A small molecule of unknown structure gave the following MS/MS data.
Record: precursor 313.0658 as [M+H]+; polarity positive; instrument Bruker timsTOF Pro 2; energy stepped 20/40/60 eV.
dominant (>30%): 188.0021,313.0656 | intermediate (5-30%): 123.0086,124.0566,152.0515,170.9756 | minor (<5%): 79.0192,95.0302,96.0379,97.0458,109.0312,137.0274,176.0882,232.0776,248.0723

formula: C13H13FN2O4S
smiles: Cc1oc(C(=O)N(C)c2ccc(F)cc2)cc1S(N)(=O)=O
